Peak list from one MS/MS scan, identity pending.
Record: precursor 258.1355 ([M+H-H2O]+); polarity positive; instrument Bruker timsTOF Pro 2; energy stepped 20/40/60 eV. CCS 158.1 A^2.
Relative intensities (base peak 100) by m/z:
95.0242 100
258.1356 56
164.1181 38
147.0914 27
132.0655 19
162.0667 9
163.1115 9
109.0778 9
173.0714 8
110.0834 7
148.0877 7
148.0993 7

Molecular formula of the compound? C13H17N5O2
Give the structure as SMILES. Cc1nn(C)cc1C1OCCC1NC(=O)c1cc[nH]n1
Name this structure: N-[(2R,3S)-2-(1,3-dimethyl-1H-pyrazol-4-yl)oxolan-3-yl]-1H-pyrazole-3-carboxamide
